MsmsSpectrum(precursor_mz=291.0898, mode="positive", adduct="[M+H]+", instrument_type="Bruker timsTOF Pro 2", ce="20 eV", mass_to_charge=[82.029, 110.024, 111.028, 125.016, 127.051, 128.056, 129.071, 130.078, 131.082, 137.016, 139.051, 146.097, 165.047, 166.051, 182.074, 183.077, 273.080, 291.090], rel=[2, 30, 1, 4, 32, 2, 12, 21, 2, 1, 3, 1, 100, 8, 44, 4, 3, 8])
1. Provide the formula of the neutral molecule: C15H15ClN2O2
2. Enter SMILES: O=C(Cc1ccon1)NCC1(c2ccccc2Cl)CC1
3. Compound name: N-{[1-(2-chlorophenyl)cyclopropyl]methyl}-2-(1,2-oxazol-3-yl)acetamide
